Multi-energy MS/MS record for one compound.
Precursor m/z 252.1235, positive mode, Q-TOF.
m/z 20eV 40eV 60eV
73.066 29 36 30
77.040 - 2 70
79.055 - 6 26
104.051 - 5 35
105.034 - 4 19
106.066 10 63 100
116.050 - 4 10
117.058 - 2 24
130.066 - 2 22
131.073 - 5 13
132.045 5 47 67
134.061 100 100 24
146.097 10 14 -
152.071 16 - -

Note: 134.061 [C8H8NO+] is the top peak at low CE, replaced by 106.066 [C7H8N+] once the energy is high.
{"adduct": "[M+H]+", "fragments": "152.071 C8H10NO2+, 146.097 C10H12N+, 134.061 C8H8NO+, 132.045 C8H6NO+, 131.073 C9H9N+, 130.066 C9H8N+, 117.058 C8H7N+, 116.050 C8H6N+", "formula": "C13H17NO4", "smiles": "CCC(OC)C(=O)Nc1ccccc1CC(=O)O"}
